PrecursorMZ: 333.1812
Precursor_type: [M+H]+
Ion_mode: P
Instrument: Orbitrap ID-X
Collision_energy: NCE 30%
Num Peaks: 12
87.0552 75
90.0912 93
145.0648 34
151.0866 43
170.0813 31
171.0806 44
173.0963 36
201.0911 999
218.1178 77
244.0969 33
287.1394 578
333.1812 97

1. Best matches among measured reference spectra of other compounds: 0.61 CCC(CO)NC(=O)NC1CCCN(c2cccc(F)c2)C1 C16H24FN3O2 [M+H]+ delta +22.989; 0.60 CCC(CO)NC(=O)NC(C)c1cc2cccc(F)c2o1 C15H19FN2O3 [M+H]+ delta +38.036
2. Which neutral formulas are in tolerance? C18H24N2O4 (+1.0 ppm), C13H27F3N2O2S (-1.8 ppm), C15H28ClF3O2 (+2.8 ppm), C16H29O5P (-4.0 ppm); 18 CHNOPSFCl formulas within 5 ppm
3. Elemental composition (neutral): C18H24N2O4
4. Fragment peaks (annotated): 287.1394 C16H19N2O3+, 218.1178 C13H16NO2+, 201.0911 C13H13O2+, 90.0912 C4H12NO+, 87.0552 C3H7N2O+
5. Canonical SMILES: CCOCCN1C(=O)NC2c3cc(C)ccc3OC13CCCOC23
